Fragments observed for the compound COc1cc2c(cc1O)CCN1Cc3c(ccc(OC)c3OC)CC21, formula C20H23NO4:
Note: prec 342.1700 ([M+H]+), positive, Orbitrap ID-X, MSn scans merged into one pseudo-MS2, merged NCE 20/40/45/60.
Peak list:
#	peak_mz	int [%]	Annotation
1	342.170	84	C20H24NO4+
2	178.086	87	C10H12NO2+
3	163.063	100	C9H9NO2+
4	135.068	39	C8H9NO+
5	134.060	69	C8H8NO+
6	106.065	17	C7H8N+
7	91.054	14	C7H7+
8	79.054	7	C6H7+
